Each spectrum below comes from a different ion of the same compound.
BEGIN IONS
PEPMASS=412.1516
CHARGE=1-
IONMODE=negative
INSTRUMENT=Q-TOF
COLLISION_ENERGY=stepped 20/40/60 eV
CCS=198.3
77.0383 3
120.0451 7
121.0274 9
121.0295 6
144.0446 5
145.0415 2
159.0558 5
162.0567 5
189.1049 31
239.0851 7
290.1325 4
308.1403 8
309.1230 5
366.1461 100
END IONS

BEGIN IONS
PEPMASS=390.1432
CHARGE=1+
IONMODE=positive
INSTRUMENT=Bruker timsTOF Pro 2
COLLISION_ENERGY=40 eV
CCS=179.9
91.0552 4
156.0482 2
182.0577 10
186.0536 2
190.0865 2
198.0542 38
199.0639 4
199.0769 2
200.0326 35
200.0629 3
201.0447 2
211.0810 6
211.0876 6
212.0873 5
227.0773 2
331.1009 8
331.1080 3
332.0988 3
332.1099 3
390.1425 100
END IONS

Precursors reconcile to 367.1534 from 412.1516 as [M+HCOO]-, 367.1540 from 390.1432 as [M+Na]+.
- Formula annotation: C20H21N3O4
- Can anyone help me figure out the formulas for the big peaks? from the [M+HCOO]- precursor, 366.1461 C20H20N3O4-, 308.1403 C18H18N3O2-, 189.1049 C11H13N2O-, 121.0295 C7H5O2-, 120.0451 C7H6NO-
- Structure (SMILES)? NC(=O)COc1ccccc1C(=O)N1CCN(C(=O)c2ccccc2)CC1
